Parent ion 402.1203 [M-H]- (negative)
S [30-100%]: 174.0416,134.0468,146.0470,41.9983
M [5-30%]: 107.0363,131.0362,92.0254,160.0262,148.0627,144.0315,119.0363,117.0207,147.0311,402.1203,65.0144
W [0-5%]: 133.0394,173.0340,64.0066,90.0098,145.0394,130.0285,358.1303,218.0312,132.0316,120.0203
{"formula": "C21H17N5O4", "smiles": "O=C(O)Cn1cnc2c(NC(=O)OC(c3ccccc3)c3ccccc3)ncnc21", "instrument": "Orbitrap ID-X, MSn scans merged into one pseudo-MS2", "collision_energy": "NCE 20/30/40/60 merged"}
